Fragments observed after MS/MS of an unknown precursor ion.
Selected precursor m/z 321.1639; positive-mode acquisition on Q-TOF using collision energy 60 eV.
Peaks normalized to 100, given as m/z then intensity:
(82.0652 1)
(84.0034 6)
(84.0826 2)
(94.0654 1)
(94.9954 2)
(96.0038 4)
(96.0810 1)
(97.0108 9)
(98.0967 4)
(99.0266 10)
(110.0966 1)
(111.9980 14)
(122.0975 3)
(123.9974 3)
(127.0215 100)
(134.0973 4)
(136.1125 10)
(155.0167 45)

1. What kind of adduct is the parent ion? [M+H]+
2. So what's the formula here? C17H24N2O2S
3. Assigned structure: COC(=O)c1ccc(CN2CC3CN4CCCCC4C3C2)s1
